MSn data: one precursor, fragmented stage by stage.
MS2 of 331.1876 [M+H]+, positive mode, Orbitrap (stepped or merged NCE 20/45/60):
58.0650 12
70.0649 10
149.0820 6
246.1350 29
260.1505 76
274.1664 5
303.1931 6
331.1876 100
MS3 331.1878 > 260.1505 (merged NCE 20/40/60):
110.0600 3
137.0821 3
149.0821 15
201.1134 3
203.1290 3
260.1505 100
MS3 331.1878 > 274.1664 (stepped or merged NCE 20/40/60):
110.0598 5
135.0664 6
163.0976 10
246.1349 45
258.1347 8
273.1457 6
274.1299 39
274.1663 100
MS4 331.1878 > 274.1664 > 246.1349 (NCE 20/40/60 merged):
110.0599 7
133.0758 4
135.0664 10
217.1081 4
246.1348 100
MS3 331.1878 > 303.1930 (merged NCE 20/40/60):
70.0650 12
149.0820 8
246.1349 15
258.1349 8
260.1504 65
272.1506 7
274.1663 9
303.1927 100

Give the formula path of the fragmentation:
C16H23N6O2+ -(C3H5NO)-> C13H18N5O+
C16H23N6O2+ -(C2H3NO)-> C14H20N5O+ -(C2H4)-> C12H16N5O+
C16H23N6O2+ -(CO)-> C15H23N6O+
{"formula": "C16H22N6O2", "smiles": "CN1CCN(c2cc(N3CCC4(CNC(=O)C4)C3)ncn2)CC1=O"}
